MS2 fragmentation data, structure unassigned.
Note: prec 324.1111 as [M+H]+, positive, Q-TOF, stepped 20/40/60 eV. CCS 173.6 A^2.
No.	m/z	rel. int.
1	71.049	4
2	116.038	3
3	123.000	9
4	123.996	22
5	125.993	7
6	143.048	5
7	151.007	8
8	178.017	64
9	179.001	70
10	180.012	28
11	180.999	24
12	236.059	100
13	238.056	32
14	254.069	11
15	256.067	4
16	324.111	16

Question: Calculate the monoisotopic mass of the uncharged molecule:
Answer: 323.1037
Question: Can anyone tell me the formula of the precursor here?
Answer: C15H19ClN3O3+
Question: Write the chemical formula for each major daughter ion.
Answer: 254.069 C11H13ClN3O2+; 236.059 C11H11ClN3O+; 179.001 C8H4ClN2O+; 178.017 C8H5ClN3+; 151.007 C7H4ClN2+; 71.049 C4H7O+
Question: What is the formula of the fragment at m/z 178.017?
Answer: C8H5ClN3+
Question: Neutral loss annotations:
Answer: C4H8O2 (C4H8O2) to 236.059
Question: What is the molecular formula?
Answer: C15H18ClN3O3
Question: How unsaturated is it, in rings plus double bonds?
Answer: 8
Question: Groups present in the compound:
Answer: amide; benzene ring; pyrazole; aryl chloride
Question: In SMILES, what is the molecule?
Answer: CC(COC1CCOC1)NC(=O)c1n[nH]c2ccc(Cl)cc12
